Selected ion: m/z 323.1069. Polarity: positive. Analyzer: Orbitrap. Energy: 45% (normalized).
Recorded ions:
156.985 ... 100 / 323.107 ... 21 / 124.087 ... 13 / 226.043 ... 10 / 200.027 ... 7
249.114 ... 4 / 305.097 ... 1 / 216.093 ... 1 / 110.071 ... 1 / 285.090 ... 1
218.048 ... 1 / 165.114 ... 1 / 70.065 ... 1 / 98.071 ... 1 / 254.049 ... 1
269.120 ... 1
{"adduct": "[M+H]+", "precursor_ion": "C15H17ClFN4O+", "fragments": "226.043 C11H10ClFNO+, 156.985 C7H3ClFO+, 124.087 C6H10N3+", "formula": "C15H16ClFN4O", "smiles": "Cn1ccnc1N1CCN(C(=O)c2c(F)cccc2Cl)CC1"}
